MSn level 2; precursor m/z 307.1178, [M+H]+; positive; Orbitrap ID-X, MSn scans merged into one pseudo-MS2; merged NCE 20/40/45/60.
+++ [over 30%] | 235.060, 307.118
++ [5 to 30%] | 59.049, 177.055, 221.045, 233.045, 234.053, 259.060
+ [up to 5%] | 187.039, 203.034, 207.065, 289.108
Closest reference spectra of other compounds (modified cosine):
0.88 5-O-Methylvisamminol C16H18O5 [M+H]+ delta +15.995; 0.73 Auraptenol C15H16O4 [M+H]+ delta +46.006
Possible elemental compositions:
C16H18O6 (+0.6 ppm), C14H20F2O3S (+1.3 ppm), C9H15F5N4O2 (-3.2 ppm), C11H19ClN4O4 (+3.4 ppm), C8H16FN8O2P (-4.1 ppm); 25 CHNOPSFCl formulas within 5 ppm
Molecular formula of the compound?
C16H18O6
Any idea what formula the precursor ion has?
C16H19O6+
Determine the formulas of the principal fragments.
259.060 C14H11O5+, 235.060 C12H11O5+, 221.045 C11H9O5+
What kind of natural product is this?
Polyketides / Chromanes
Best-matching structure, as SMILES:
COc1c2c(cc3oc(CO)cc(=O)c13)OC(C(C)(C)O)C2
What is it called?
Cimifugin
In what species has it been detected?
Saposhnikovia divaricata, Ostericum grosseserratum, Actaea elata, Angelica japonica, among others
